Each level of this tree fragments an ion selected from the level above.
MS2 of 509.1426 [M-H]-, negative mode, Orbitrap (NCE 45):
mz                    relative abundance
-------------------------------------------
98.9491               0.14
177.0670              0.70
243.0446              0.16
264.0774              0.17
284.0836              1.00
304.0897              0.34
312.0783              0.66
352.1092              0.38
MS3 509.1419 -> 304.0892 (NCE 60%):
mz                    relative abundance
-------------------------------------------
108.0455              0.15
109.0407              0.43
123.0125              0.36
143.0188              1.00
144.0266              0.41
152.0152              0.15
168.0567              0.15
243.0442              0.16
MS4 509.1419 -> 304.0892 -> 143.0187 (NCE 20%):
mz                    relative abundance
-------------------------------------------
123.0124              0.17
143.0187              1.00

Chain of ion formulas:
C26H20F3N4O4- -(C8H9F2NO3)-> C18H11FN3O- -(C9H9N2O)-> C9H2FN-
formula	C26H21F3N4O4
smiles	c1c(F)c(Oc2ccnc(NC(=O)C3CC3)c2)cc(F)c1NC(=O)C1(C(=O)Nc2ccc(F)cc2)CC1
name	Altiratinib
